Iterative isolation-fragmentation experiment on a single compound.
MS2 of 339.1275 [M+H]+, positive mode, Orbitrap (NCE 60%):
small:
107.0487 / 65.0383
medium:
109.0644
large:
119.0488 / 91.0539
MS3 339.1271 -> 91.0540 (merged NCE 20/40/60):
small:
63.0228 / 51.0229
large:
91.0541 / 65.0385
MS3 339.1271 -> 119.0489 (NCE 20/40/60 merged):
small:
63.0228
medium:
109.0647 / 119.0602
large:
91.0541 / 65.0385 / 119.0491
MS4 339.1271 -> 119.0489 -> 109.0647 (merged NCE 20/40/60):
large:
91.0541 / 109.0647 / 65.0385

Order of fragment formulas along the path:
C18H19N4OS+ -(C11H12N4OS)-> C7H7+
C18H19N4OS+ -(C10H12N4S)-> C8H7O+
formula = C18H18N4OS
smiles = Cc1ccccc1C(=O)NNc1ncnc2sc3c(c12)CCCC3
